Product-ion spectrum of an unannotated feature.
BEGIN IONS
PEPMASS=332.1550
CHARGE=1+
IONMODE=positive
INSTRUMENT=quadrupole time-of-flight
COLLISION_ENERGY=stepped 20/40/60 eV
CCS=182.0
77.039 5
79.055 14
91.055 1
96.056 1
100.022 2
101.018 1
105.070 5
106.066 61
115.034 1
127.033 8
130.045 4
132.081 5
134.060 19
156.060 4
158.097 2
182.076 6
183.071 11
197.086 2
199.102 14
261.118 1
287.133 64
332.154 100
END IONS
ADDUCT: [M+H]+
NEUTRAL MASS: 331.1467
FORMULA: C16H21N5OS
GROUPS: amide, tertiary amine, aniline nitrogen, benzene ring, piperazine
SMILES: CCc1nsc(N2CCN(C(C(N)=O)c3ccccc3)CC2)n1
